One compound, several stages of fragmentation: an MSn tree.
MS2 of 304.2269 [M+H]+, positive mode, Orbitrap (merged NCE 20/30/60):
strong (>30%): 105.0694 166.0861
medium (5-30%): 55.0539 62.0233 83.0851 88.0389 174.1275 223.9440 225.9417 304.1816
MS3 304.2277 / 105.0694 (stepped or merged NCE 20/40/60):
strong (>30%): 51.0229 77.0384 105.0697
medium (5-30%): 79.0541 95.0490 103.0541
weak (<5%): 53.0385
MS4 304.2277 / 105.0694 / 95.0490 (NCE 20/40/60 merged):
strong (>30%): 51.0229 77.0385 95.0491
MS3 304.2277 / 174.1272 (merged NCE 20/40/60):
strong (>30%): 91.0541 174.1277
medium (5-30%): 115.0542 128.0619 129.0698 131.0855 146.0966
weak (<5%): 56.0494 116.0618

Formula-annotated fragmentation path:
C19H30NO2+, minus C11H21NO2 gives C8H9+
C19H30NO2+, minus C7H14O2 gives C12H16N+
So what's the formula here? C19H29NO2. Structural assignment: CC1CCC(C(C)C)C(OC(=O)NC(C)c2ccccc2)C1.
